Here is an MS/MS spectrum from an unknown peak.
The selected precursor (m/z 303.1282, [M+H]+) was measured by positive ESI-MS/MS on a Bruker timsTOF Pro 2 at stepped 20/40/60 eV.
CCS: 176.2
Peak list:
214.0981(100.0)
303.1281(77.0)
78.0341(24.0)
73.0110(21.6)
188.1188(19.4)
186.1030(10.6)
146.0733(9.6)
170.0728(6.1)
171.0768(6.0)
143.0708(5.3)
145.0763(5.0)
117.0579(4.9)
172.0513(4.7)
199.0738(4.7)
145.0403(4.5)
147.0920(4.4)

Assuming [M+H]+, subtracting the adduct gives 303.1282 - 1.0073 = 302.1209 Da for the neutral.
With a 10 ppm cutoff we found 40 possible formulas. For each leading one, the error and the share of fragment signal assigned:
C7H20ClFN8S +1.7 ppm, 78%
C15H18N4OS +2.6 ppm, 95%
C16H19N2O2P +8.3 ppm, 71%
C7H17ClF2N8O +9.0 ppm, 64%
C15H15FN4O2 +10.0 ppm, 86%
m/z 73.0110: C3H5S+ (C15H18N4OS); unassigned (C15H15FN4O2).
Final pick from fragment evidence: C15H18N4OS, at +2.6 ppm, RDBE 9.
Breaking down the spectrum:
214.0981 C12H12N3O+, loss of C3H7NS
199.0738 C11H9N3O+, loss of C4H10NS
188.1188 C11H14N3+, loss of C4H5NOS
186.1030 C11H12N3+, loss of C4H7NOS
172.0513 C9H6N3O+, loss of C6H13NS
170.0728 C10H8N3+, loss of C5H11NOS
145.0403 C8H5N2O+, loss of C7H14N2S
78.0341 C5H4N+, loss of C10H15N3OS
73.0110 C3H5S+, loss of C12H14N4O
Fragment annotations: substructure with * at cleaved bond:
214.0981 *C(=O)c1cnn(-c2ccccn2)c1C(C)C
188.1188 *c1cnn(-c2ccccn2)c1C(C)C
186.1030 *c1cnn(-c2ccccn2)c1C(C)C
172.0513 *C(=O)c1cnn(-c2ccccn2)c1*
Output: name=5-(propan-2-yl)-1-(pyridin-2-yl)-N-(thietan-3-yl)-1H-pyrazole-4-carboxamide; formula=C15H18N4OS; smiles=CC(C)c1c(C(=O)NC2CSC2)cnn1-c1ccccn1
